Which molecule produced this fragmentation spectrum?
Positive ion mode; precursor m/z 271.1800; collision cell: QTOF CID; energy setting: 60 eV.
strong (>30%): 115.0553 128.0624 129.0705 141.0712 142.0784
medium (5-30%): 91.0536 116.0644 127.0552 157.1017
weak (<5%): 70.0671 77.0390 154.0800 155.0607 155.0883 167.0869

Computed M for [M+H]+: 271.1800 - 1.0073 = 270.1727
10 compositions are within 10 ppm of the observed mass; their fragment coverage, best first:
C17H22N2O -1.8 ppm, 100%
C7H20F2N8O -0.3 ppm, 57%
C10H19FN8 +3.9 ppm, 48%
Fragment-based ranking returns C17H22N2O; error = -1.8 ppm, RDBE = 8.
Explained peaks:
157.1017 C12H13+, loss of C5H10N2O
142.0784 C11H10+, loss of C6H13N2O
141.0712 C11H9+, loss of C6H14N2O
129.0705 C10H9+, loss of C7H14N2O
128.0624 C10H8+, loss of C7H15N2O
127.0552 C10H7+, loss of C7H16N2O
116.0644 C9H8+, loss of C8H15N2O
115.0553 C9H7+, loss of C8H16N2O
91.0536 C7H7+, loss of C10H16N2O; benzyl/tropylium
Each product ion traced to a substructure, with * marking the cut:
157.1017 *C1CC2CCCc3cccc1c32
142.0784 *CC1CCCc2cccc(*)c21
141.0712 *CC1CCCc2cccc(*)c21
129.0705 *c1cccc2c1C(*)CCC2
So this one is N-(1,2,2a,3,4,5-hexahydroacenaphthylen-1-yl)-2-(cyclopropylamino)acetamide, C17H22N2O, with SMILES O=C(CNC1CC1)NC1CC2CCCc3cccc1c32.
